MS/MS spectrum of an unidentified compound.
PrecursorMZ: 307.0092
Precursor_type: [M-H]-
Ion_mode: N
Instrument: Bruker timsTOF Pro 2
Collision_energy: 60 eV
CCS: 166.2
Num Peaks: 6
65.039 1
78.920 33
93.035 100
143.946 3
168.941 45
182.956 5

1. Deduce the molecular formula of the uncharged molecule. C13H13BrN2O2
2. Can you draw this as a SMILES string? O=C(NCCOc1ccccc1)c1cc(Br)c[nH]1
